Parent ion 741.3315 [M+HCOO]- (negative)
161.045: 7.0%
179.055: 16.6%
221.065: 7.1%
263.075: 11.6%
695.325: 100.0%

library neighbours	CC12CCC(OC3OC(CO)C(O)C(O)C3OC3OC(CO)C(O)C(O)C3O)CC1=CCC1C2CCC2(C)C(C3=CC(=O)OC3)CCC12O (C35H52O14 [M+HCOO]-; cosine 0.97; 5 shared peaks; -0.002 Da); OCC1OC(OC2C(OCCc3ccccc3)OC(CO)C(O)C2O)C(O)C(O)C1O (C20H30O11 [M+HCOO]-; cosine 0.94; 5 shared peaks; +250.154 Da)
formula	C35H52O14
class	Steroidal glycosides
smiles	CC12CCC(OC3OC(CO)C(O)C(OC4OC(CO)C(O)C(O)C4O)C3O)CC1=CCC1C2CCC2(C)C(=C3COC(=O)C3)CCC12O
instrument	Orbitrap ID-X
collision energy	15% (normalized)
